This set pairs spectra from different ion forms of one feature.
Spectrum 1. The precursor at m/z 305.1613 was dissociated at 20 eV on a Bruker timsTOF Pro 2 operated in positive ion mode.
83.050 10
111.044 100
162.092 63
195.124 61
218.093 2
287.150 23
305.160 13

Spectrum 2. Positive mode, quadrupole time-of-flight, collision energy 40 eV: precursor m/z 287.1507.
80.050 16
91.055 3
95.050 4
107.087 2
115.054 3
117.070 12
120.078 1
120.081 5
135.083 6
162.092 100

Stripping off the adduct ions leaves 304.1540 from 305.1613 as [M+H]+, 304.1540 from 287.1507 as [M+H-H2O]+.
Elemental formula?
C15H20N4O3
Product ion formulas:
from the [M+H-H2O]+ precursor, 162.092 C10H12NO+, 120.081 C8H10N+, 95.050 C6H7O+, 80.050 C5H6N+
Putative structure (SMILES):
CC(=O)Nc1ccn(C2CCN(Cc3ccc(CO)o3)C2)n1
